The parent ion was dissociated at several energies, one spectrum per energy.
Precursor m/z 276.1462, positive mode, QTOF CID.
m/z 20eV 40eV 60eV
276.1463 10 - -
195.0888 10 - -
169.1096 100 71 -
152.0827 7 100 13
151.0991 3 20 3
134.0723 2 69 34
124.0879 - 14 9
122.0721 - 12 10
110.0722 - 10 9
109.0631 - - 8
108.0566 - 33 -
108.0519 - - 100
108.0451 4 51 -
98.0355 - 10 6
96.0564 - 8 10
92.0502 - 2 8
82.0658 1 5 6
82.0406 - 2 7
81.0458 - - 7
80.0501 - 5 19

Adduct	[M+H]+
Fragments	169.1096 C7H13N4O+, 152.0827 C7H10N3O+, 151.0991 C7H11N4+, 134.0723 C7H8N3+, 124.0879 C6H10N3+, 122.0721 C6H8N3+, 108.0566 C5H6N3+, 108.0451 C6H6NO+
Formula	C13H17N5O2
Smiles	O=C(NCC1CCC(c2ncn[nH]2)O1)c1[nH]ccc1C
